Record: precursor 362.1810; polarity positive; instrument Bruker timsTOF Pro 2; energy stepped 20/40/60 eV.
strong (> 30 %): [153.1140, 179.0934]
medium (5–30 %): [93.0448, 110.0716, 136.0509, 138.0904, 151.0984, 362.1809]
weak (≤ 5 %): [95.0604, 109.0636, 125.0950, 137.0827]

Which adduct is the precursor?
[M+H]+
Formula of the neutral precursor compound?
C15H22F3N5O2
Main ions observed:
153.1140 C7H13N4+, 137.0827 C6H9N4+, 136.0509 C6H6N3O+, 110.0716 C5H8N3+, 93.0448 C5H5N2+
Loss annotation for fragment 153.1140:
C8H10F3NO2
Predicted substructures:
urea; trifluoromethyl
Translate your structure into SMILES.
Cc1cc(NC(=O)NC(CC2CCCO2)C(F)(F)F)c(N(C)C)nn1
